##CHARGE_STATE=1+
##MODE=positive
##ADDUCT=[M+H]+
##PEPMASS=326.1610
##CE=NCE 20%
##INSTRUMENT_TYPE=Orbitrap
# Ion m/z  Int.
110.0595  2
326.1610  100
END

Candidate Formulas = C17H19N5O2 (-0.5 ppm), C14H28FNO2S2 (-2.5 ppm), C12H22F3N5S (-3.3 ppm), C14H20FN5O3 (-4.0 ppm); 15 CHNOPSFCl formulas within 5 ppm
Formula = C17H19N5O2
Precursor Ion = C17H20N5O2+
Rdbe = 11
Smiles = CCc1cnc2c(c1NCc1ccccn1)c(=O)n(C)c(=O)n2C
